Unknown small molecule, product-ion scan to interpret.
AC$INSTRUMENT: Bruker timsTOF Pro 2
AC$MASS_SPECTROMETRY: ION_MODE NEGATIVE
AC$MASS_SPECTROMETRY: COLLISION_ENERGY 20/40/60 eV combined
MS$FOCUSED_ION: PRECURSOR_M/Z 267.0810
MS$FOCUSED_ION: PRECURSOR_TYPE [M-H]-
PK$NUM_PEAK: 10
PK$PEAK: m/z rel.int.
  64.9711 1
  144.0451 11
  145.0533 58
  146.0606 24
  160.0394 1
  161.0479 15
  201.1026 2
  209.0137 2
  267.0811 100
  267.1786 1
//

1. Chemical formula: C12H16N2O3S
2. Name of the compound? 2-oxo-N-propyl-1,2,3,4-tetrahydroquinoline-6-sulfonamide
3. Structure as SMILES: CCCNS(=O)(=O)c1ccc2c(c1)CCC(=O)N2
